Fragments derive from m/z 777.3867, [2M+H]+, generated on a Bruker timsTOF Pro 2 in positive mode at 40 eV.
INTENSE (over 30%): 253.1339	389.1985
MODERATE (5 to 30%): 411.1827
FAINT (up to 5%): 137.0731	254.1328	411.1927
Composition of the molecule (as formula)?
C23H24N4O2
Ion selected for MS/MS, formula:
C46H49N8O4+
SMILES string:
Cc1ccc(C(=O)NCc2ccc(C(C)NC(=O)c3ccc(C)nc3)cc2)cn1
Which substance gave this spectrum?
6-methyl-N-[1-(4-{[(6-methylpyridin-3-yl)formamido]methyl}phenyl)ethyl]pyridine-3-carboxamide
